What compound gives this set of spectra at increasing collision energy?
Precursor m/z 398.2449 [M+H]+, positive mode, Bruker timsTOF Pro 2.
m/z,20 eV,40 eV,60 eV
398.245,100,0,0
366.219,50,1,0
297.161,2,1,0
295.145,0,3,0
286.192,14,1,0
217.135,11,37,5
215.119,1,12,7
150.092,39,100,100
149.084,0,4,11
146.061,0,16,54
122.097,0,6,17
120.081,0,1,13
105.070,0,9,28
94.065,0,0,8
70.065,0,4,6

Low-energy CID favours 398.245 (C23H32N3O3+), whereas high-energy CID favours 150.092 (C9H12NO+).
FORMULA: C23H31N3O3
SMILES: COCc1ccc(C2CCCN2C(=O)NCc2cccc(CN3CCCC3)c2)o1
NAME: 2-[5-(methoxymethyl)furan-2-yl]-N-({3-[(pyrrolidin-1-yl)methyl]phenyl}methyl)pyrrolidine-1-carboxamide
